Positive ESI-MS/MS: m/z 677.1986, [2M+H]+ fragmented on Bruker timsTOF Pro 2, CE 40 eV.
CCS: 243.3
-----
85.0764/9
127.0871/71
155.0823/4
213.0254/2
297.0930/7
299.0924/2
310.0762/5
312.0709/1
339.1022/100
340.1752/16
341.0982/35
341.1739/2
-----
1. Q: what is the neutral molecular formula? C15H16ClFN4O2
2. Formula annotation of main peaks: 127.0871 C6H11N2O+; 85.0764 C4H9N2+
3. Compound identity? 1-(3-amino-3-{3-[(3-chloro-2-fluorophenyl)methyl]-1,2,4-oxadiazol-5-yl}pyrrolidin-1-yl)ethan-1-one
4. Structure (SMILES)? CC(=O)N1CCC(N)(c2nc(Cc3cccc(Cl)c3F)no2)C1
